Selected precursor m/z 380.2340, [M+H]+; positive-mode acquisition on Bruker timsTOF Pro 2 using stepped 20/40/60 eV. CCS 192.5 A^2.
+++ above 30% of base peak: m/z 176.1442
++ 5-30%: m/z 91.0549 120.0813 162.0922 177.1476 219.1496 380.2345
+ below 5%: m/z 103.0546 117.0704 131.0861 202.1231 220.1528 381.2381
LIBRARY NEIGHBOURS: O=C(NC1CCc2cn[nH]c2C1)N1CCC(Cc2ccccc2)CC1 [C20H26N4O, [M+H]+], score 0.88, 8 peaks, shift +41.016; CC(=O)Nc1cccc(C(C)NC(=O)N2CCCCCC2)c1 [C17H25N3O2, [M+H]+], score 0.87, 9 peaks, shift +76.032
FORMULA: C23H29N3O2
PRECURSOR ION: C23H30N3O2+
SMILES: C1CN(C(=O)NC(C)c2cccc(NC(C)=O)c2)CCC1Cc1ccccc1
